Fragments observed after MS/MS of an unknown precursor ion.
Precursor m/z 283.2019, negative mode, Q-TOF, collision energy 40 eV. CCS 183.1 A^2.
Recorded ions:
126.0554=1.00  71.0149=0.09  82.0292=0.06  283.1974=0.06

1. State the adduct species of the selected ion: [M-H]-
2. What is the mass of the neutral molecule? 284.2100
3. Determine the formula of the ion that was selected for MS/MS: C15H27N2O3-
4. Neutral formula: C15H28N2O3
5. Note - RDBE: 3
6. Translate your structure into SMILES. CC(C)CN(CC(C)C)C(=O)CN1CCC(C(=O)O)C1
